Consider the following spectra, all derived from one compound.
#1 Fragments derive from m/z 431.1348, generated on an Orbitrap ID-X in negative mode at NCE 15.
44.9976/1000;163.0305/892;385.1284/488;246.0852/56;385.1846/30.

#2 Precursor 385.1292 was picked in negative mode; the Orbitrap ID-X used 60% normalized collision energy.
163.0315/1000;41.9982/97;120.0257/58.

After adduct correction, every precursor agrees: 386.1366 from 431.1348 as [M+HCOO]-; 386.1365 from 385.1292 as [M-H]-.
1. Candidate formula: C17H18F4N4O2
2. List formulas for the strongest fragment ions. from the [M-H]- precursor, 163.0315 C8H4FN2O-; 41.9982 CNO-
3. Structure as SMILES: O=C(NCC(F)(F)F)C1CCN(Cc2noc(-c3ccc(F)cc3)n2)CC1
